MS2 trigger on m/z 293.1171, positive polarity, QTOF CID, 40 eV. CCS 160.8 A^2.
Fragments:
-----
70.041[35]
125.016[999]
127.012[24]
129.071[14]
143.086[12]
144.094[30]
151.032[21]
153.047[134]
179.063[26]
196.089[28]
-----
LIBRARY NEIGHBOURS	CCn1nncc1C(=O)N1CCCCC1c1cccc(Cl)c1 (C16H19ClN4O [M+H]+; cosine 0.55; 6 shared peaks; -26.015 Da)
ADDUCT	[M+H]+
FORMULA	C14H17ClN4O
SMILES	CC(Cc1ccc(Cl)cc1)NC(=O)C(C)n1cncn1
